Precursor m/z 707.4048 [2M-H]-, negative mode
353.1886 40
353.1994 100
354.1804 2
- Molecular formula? C20H26N4O2
- Which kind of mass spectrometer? Bruker timsTOF Pro 2
- Collision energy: 40 eV
- Collision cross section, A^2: 271.1
